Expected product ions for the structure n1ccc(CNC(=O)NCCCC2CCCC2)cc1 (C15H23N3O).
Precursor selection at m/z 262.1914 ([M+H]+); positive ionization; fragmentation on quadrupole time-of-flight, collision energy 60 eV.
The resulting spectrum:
79.0429, 2 C5H5N+; 80.0508, 39 C5H6N+; 92.0507, 12 C6H6N+; 93.0583, 100 C6H7N+; 107.0616, 19 C6H7N2+; 117.0454, 2 C7H5N2+
135.0564, 42 C7H7N2O+
